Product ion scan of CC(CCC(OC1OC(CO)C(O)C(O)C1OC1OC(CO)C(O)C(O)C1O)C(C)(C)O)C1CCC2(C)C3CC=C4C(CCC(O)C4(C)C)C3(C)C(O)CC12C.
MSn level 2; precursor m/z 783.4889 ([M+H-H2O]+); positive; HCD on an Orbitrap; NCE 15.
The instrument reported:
m/z (Th) = 85.0279,145.0491,163.0598,207.1736,325.1128,405.3524,423.3619,441.3725,459.3855
Abundance = 0.18,0.51,0.45,0.17,0.41,0.15,0.83,1.00,0.23
annotation = C4H5O2+,C6H9O4+,C6H11O5+,C14H23O+,C12H21O10+,C30H45+,C30H47O+,C30H49O2+,-
